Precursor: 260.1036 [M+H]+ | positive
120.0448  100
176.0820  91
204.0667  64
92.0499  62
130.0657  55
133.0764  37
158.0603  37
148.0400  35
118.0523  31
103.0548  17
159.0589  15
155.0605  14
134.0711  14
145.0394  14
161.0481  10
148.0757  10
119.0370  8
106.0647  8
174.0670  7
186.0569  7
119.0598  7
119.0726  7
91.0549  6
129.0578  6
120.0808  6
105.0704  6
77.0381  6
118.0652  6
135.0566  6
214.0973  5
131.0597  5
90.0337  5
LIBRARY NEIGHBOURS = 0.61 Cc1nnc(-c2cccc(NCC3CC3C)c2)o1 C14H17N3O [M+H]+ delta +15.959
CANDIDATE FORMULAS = C8H16F3N3OS (-1.1 ppm), C13H13N3O3 (+2.4 ppm), C11H18NO4P (-3.9 ppm), C8H14ClN7O (+5.7 ppm), C13H16ClF2N (+9.2 ppm); 21 CHNOPSFCl formulas within 10 ppm
FORMULA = C13H13N3O3
PRECURSOR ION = C13H14N3O3+
FRAGMENTS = 176.0820 C9H10N3O+; 133.0764 C8H9N2+; 130.0657 C9H8N+; 120.0448 C7H6NO+; 92.0499 C6H6N+
RDBE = 9
SMILES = Cc1nnc(-c2cccc(NC(=O)C3(O)CC3)c2)o1
INSTRUMENT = Bruker timsTOF Pro 2
COLLISION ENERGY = 40 eV
CCS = 162.3
